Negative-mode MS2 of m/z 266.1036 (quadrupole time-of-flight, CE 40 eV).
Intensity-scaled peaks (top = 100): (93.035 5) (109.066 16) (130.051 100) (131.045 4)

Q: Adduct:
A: [M-H]-
Q: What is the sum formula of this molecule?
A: C13H17NO5
Q: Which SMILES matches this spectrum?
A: Cc1ccc(CCC(=O)N2CCOC(C(=O)O)C2)o1
